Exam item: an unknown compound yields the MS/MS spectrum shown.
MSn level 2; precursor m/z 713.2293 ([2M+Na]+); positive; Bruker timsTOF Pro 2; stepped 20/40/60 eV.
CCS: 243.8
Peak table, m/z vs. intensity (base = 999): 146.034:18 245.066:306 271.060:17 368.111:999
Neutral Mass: 345.1212
Formula: C18H19NO6
Groups: carboxylic acid; amide; methoxy; benzene ring; pyrrolidine; furan
Smiles: COc1ccccc1OCc1ccc(C(=O)N2CCCC2C(=O)O)o1
